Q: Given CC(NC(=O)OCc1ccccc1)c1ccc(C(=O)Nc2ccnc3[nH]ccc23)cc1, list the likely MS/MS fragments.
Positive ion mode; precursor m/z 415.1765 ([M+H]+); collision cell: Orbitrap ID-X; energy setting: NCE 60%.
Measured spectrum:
91.054	100
163.063	20
135.055	16
119.073	6
131.049	4
65.038	3
148.076	2
225.103	2
147.055	2
